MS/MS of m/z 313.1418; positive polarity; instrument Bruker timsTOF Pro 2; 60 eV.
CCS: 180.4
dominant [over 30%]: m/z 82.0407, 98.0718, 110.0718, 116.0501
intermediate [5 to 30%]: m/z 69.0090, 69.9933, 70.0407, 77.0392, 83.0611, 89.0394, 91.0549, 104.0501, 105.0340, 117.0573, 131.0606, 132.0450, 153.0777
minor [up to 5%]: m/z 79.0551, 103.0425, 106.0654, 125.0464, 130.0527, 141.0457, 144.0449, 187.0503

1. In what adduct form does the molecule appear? [M+H]+
2. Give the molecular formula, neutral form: C15H16N6O2
3. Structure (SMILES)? CCn1cnnc1CNC(=O)Nc1cc(-c2ccccc2)on1
4. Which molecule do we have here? 3-[(4-ethyl-4H-1,2,4-triazol-3-yl)methyl]-1-(5-phenyl-1,2-oxazol-3-yl)urea
